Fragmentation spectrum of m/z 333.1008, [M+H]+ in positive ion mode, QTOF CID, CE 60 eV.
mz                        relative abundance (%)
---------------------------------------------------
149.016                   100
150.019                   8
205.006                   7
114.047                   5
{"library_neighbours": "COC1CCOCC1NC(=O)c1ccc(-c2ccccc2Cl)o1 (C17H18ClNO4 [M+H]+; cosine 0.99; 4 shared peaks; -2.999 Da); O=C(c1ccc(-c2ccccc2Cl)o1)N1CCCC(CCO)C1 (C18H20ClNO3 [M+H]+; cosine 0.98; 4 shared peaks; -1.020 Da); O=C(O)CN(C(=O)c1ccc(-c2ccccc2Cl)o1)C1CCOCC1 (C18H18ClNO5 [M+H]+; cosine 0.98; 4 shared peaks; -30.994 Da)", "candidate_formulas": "C17H17ClN2O3 (+2.3 ppm), C11H18F2O9 (+4.9 ppm), C10H19F3N4OS2 (-5.2 ppm), C10H11F3N8O2 (-6.6 ppm); 83 CHNOPSFCl formulas within 10 ppm", "formula": "C17H17ClN2O3", "groups": "amide; benzene ring; piperidine; furan; aryl chloride", "smiles": "NC(=O)C1CCCN(C(=O)c2ccc(-c3ccccc3Cl)o2)C1"}
